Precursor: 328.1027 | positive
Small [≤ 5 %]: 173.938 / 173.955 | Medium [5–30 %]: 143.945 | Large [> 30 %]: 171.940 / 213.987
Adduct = [M+H]+
Formula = C14H22BrN3O
Precursor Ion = C14H23BrN3O+
Smiles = CC1CN(C(=O)c2cc(Br)cn2C(C)C)CC(C)N1
Instrument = Bruker timsTOF Pro 2
Collision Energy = 40 eV
Ccs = 178.0
